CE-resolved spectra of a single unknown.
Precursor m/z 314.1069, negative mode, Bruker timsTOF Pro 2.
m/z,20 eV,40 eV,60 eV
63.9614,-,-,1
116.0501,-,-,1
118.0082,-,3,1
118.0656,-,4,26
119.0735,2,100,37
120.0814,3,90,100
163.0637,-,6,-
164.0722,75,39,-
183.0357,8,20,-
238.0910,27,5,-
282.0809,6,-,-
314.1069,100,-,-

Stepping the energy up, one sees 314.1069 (C14H20NO5S-) lose its lead to 120.0814 (C8H10N-).
1. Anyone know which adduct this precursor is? [M-H]-
2. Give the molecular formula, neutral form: C14H21NO5S
3. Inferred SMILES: COC(C)(C)CS(=O)(=O)Nc1cc(C)c(C)cc1C(=O)O
